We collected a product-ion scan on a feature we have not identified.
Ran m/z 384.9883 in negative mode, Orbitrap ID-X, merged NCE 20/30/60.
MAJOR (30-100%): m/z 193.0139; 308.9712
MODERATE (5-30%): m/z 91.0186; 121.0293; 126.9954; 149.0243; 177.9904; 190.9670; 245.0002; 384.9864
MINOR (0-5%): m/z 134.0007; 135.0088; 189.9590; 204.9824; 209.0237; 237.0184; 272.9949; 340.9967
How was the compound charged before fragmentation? [M-H]-
Molecular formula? C16H12Cl2O7
Identify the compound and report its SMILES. COc1c(Cl)c(C)c(Cl)c(O)c1C(=O)c1c(O)cc(O)cc1C(=O)O
